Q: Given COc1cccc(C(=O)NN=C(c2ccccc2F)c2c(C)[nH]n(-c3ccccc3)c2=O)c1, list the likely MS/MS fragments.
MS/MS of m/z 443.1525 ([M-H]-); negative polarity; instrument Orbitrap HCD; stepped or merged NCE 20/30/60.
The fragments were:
Big peaks [>30%]: 289.110. Mid-size peaks [5-30%]: 443.152, 423.147, 274.098, 288.102, 173.072, 128.050. Small peaks [<5%]: 154.040, 141.058, 92.050, 142.041, 115.055, 142.066, 101.039, 198.067, 287.094.
